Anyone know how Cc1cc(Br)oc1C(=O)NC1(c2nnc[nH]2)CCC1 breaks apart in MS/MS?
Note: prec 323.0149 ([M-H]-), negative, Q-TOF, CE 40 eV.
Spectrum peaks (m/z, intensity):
strong (>30%): 120.056 [C6H6N3-] 78.919 [Br-] 135.030 [C5H3N4O-]
medium (5-30%): 92.025 [C4H2N3-] 294.985 [C10H8BrN4O2-] 215.057 [C10H7N4O2-] 109.052 [C4H5N4-] 294.992 [C11H10BrN3O2-]
Ion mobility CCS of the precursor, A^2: 232.5
